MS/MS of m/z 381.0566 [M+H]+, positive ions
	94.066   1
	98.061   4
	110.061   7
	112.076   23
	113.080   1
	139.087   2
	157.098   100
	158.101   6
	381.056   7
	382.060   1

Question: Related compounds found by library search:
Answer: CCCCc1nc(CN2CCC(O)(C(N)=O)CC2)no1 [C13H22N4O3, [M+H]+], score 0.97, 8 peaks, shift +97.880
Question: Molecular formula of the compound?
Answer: C15H17BrN4O3
Question: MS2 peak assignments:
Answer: 157.098 C7H13N2O2+, 112.076 C6H10NO+, 110.061 C6H8NO+
Question: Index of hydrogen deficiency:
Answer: 9
Question: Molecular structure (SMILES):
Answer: o1c(CN2CCC(O)(C(N)=O)CC2)nnc1-c1ccccc1Br
Question: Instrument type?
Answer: Bruker timsTOF Pro 2
Question: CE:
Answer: stepped 20/40/60 eV
Question: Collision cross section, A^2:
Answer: 181.6
